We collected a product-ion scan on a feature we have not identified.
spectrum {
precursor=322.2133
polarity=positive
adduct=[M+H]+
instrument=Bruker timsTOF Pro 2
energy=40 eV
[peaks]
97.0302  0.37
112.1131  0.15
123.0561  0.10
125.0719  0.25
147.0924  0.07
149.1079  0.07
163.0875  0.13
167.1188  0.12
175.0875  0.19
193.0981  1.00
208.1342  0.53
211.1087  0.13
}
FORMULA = C17H27N3O3
SMILES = CCn1ccnc1C1OCCC1C(=O)N(CC(C)(C)O)C1CC1
NAME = (2R,3R)-N-cyclopropyl-2-(1-ethyl-1H-imidazol-2-yl)-N-(2-hydroxy-2-methylpropyl)oxolane-3-carboxamide
